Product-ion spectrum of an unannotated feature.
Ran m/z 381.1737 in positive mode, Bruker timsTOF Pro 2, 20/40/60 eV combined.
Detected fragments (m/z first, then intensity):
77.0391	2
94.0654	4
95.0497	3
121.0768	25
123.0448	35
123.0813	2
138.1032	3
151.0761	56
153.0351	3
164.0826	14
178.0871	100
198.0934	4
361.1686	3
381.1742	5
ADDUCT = [M+H]+
NEUTRAL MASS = 380.1660
PRECURSOR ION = C18H23F2N4O3+
FRAGMENTS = 94.0654 C6H8N+
DIAGNOSTIC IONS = 77.0391 = phenyl
FORMULA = C18H22F2N4O3
RDBE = 9
GROUPS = urea, benzene ring, pyrazole
SMILES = C1(NC(=O)NCc2cccc(OCC)c2OC(F)F)CCc2[nH]ncc2C1
